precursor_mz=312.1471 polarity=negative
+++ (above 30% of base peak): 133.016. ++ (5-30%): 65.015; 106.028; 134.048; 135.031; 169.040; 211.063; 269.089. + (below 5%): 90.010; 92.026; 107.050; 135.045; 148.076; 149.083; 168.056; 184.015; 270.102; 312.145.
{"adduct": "[M-H]-", "neutral_mass": "313.1539", "formula": "C16H19N5O2", "smiles": "c1ccc(CNC(=O)Nc2nn(C(C)C)cc2C#N)cc1OC", "instrument": "Bruker timsTOF Pro 2", "collision_energy": "40 eV", "ccs": "183.0"}
